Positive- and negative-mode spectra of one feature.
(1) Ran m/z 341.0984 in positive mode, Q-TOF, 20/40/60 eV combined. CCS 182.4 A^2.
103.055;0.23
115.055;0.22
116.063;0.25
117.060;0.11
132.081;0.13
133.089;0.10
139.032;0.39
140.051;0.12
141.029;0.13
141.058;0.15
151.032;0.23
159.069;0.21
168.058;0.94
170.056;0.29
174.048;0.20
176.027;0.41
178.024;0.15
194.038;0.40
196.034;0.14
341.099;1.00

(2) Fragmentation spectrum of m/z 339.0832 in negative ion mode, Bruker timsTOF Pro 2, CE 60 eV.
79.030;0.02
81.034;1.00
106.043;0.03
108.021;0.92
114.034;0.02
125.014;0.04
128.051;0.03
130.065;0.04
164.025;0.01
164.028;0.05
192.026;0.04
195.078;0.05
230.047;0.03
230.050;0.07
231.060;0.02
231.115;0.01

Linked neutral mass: 340.0911 from 341.0984 as [M+H]+; 340.0905 from 339.0832 as [M-H]-
FORMULA	C15H15ClF2N4O
FRAGMENTS	from the [M-H]- precursor, 164.028 C9H7ClN-; 130.065 C9H8N-
SMILES	O=C(Nc1cnn(CC(F)F)c1)N1CCc2cc(Cl)ccc2C1
